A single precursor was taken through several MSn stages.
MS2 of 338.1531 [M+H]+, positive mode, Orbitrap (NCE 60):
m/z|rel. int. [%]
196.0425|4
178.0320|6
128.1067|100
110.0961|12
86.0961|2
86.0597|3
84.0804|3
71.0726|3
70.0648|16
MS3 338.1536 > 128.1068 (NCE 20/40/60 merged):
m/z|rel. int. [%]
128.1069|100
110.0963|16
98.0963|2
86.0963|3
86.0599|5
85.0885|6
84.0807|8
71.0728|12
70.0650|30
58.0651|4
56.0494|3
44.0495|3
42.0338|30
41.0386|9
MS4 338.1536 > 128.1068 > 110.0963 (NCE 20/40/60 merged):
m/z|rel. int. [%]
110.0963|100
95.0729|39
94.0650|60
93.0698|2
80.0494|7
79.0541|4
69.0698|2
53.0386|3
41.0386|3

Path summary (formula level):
C16H24N3O3S+ -(C9H10N2O2S)-> C7H14NO+ -(H2O)-> C7H12N+
Formula: C16H23N3O3S
Smiles: CC1CN(CC(=O)Nc2sc3c(c2C(N)=O)CCC3)CC(C)O1
